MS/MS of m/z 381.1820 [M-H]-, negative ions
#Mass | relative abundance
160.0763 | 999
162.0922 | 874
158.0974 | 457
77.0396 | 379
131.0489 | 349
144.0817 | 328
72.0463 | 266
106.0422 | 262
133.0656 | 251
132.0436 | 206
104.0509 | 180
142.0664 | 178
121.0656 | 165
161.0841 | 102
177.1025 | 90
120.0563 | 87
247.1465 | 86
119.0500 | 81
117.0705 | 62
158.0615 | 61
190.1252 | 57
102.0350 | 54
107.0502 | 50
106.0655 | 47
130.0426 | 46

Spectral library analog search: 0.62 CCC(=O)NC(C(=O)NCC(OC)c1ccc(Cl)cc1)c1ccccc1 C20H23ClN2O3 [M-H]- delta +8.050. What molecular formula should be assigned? C22H26N2O4. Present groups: carboxylic acid; amide; methoxy; tertiary amine; benzene ring. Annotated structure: COc1ccc2c(c1)CCCN(C(C)C(=O)NCc1ccc(C(=O)O)cc1)C2. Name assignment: 4-{[2-(7-methoxy-2,3,4,5-tetrahydro-1H-2-benzazepin-2-yl)propanamido]methyl}benzoic acid. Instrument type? Bruker timsTOF Pro 2. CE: 60 eV. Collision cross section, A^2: 192.3.
